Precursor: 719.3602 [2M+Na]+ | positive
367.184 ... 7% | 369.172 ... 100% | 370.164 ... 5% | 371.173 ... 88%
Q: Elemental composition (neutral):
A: C22H24N2O2
Q: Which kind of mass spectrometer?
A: Bruker timsTOF Pro 2
Q: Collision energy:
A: 20/40/60 eV combined
Q: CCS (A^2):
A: 254.9
